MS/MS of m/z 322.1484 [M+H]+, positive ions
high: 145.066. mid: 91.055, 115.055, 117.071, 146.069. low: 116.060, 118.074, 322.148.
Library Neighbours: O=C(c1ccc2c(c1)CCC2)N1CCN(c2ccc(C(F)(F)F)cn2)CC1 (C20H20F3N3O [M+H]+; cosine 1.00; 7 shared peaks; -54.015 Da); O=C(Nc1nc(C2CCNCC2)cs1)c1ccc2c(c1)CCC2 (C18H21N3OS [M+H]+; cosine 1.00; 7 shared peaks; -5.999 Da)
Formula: C17H23NO3S
Fragments: 145.066 C10H9O+; 117.071 C9H9+; 115.055 C9H7+; 91.055 C7H7+
Rdbe: 7
Smiles: CC(CS(C)(=O)=O)N(C(=O)c1ccc2c(c1)CCC2)C1CC1
Name: N-cyclopropyl-N-(1-methanesulfonylpropan-2-yl)-2,3-dihydro-1H-indene-5-carboxamide
Instrument: Bruker timsTOF Pro 2
Collision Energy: stepped 20/40/60 eV
